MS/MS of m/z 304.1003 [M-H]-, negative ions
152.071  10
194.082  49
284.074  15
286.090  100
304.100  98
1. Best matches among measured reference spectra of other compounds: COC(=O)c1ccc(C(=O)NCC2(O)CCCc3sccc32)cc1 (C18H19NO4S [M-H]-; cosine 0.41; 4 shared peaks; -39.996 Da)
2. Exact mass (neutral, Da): 305.1086
3. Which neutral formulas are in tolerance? C13H17F2NO5 (+0.3 ppm), C16H19NO3S (-3.2 ppm), C7H21FN5O3PS (-3.6 ppm), C8H21ClFN5O2S (-4.2 ppm); 20 CHNOPSFCl formulas within 5 ppm
4. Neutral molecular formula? C16H19NO3S
5. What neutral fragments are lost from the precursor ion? H2O (water) to 286.090
6. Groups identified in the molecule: amide; alcohol; furan; thiophene
7. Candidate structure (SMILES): Cc1cc(C(=O)NCC2(O)CCCc3sccc32)c(C)o1
8. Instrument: Orbitrap ID-X
9. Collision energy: 20% (normalized)
